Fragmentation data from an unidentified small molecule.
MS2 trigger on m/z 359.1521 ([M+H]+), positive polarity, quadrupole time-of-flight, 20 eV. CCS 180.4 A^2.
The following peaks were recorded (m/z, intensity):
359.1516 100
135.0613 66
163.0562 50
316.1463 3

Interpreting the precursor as [M+H]+ gives M = 359.1521 - 1.0073, i.e. 358.1448 Da.
Mass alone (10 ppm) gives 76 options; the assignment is C18H19FN4O3, error +2.0 ppm, RDBE 11.
Here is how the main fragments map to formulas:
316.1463 C17H19FN3O2+, loss of isocyanic acid (CHNO)
163.0562 C10H8FO+, loss of C8H12N4O2
135.0613 C9H8F+, loss of C9H12N4O3
Product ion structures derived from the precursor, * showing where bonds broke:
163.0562 *C(=O)C1(c2ccccc2F)CC1
135.0613 *C1(c2ccccc2F)CC1
Everything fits Nc1nnc(C23COCC2CN(C(=O)C2(c4ccccc4F)CC2)C3)o1, a C18H19FN4O3 molecule.
Closely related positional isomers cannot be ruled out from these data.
